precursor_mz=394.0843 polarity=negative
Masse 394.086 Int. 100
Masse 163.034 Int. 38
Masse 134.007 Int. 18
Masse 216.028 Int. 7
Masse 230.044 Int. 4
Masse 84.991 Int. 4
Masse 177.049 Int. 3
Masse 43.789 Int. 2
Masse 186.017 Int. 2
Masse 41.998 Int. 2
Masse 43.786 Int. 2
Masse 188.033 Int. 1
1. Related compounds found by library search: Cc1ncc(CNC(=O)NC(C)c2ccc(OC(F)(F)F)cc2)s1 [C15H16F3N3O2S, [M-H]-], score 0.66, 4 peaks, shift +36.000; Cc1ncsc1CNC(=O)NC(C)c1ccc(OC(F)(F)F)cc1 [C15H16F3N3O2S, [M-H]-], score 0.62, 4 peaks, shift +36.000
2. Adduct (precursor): [M-H]-
3. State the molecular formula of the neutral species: C18H16F3N3O2S
4. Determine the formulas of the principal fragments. 216.028 C9H5F3NO2-; 163.034 C8H7N2S-; 134.007 C7H4NS-
5. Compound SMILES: CN(CC(=O)NCc1ccc(OC(F)(F)F)cc1)c1nc2ccccc2s1
6. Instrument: Orbitrap ID-X
7. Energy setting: NCE 20%
